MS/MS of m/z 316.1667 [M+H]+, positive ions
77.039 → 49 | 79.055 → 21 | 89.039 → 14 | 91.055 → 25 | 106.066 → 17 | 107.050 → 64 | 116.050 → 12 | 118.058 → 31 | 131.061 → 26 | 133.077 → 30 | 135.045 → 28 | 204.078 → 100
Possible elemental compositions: C10H21N9OS (+1.4 ppm), C17H21N3O3 (+3.6 ppm), C12H27FNO5P (-5.3 ppm), C12H22ClN7O (+6.3 ppm), C10H18FN9O2 (+8.5 ppm); 33 CHNOPSFCl formulas within 10 ppm. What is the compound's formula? C17H21N3O3. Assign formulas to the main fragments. 204.078 C10H10N3O2+, 135.045 C8H7O2+, 107.050 C7H7O+, 91.055 C7H7+, 77.039 C6H5+. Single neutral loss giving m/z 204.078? C7H12O. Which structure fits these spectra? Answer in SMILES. c1(C)cc(C(=O)OC2CCCC(OC)C2)ccc1-n1cncn1. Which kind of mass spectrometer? Bruker timsTOF Pro 2. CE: 60 eV. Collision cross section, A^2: 189.8.
